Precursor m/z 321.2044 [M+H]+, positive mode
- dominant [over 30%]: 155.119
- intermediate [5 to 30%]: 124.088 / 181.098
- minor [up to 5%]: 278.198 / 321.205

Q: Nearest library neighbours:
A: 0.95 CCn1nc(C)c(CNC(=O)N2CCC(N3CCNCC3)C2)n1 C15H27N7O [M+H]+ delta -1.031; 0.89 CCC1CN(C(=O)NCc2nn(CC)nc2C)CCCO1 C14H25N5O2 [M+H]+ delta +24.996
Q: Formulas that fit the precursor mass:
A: C13H29N4O3P (-1.9 ppm), C15H24N6O2 (+3.3 ppm), C20H26F2O (+6.1 ppm), C20H24N4 (-9.3 ppm), C23H25F (+9.7 ppm); 20 CHNOPSFCl formulas within 10 ppm
Q: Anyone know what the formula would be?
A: C15H24N6O2
Q: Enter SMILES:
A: C1CC(=O)N(C2CCN(C(=O)NCc3nn(CC)nc3C)C2)C1
Q: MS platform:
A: Bruker timsTOF Pro 2
Q: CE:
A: 20 eV
Q: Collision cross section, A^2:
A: 248.3
